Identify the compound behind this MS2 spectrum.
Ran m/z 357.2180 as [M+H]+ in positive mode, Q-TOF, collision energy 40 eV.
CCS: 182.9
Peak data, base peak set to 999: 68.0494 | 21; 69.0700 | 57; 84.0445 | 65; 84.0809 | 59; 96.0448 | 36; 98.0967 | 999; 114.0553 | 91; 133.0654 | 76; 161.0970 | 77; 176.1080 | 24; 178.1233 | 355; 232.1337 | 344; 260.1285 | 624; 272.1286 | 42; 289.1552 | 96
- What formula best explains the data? C21H28N2O3
- Assigned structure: O=C(C1CC(=O)N(C2CCCC2)C1)N1CCC(c2ccc(O)cc2)CC1
